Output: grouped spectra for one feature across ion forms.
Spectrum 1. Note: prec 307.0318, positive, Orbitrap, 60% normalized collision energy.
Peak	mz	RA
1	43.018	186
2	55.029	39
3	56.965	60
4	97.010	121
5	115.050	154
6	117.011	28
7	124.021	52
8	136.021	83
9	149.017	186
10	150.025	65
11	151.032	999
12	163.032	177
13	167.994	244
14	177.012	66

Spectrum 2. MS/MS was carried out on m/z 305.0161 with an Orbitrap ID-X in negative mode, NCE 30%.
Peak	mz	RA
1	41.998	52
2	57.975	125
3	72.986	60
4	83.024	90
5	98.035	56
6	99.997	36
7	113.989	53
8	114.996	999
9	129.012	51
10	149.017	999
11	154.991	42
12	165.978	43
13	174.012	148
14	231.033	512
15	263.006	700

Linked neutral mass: 306.0245 from 307.0318 as [M+H]+; 306.0234 from 305.0161 as [M-H]-
{"formula": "C12H10N4O2S2", "fragments": "from the [M+H]+ precursor, 163.032 C8H7N2S+; 151.032 C7H7N2S+; 149.017 C7H5N2S+; 136.021 C7H6NS+; 43.018 C2H3O+", "smiles": "Cc1nnc(SCC(=O)Nc2nc3ccccc3s2)o1"}
